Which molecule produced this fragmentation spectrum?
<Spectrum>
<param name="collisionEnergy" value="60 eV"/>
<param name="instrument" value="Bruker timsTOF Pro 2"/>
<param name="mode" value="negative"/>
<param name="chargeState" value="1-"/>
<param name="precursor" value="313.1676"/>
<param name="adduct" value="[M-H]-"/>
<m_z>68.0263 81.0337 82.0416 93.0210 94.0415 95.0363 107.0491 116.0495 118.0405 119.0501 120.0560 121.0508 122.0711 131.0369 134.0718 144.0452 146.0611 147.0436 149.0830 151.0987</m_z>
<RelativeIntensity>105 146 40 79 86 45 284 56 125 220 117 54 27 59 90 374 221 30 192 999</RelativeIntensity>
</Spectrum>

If [M-H]- is correct, the neutral compound is 313.1676 + 1.0073 = 314.1749 Da.
Elemental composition C17H22N4O2 (+1.9 ppm, RDBE 9), picked from 28 formulas within 10 ppm.
Given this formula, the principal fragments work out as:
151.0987 C7H11N4-, loss of C10H10O2
146.0611 C9H8NO-, loss of C8H13N3O
144.0452 C9H6NO-, loss of C8H15N3O
119.0501 C8H7O-, loss of C9H14N4O
107.0491 C7H7O-, loss of C10H14N4O
Product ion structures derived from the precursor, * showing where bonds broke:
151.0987 *N1CCCCC1c1nc[nH]n1
119.0501 *Cc1ccccc1OC
107.0491 *c1ccccc1OC
Verdict: COc1ccccc1CCC(=O)N1CCCCC1c1nc[nH]n1 (formula C17H22N4O2).
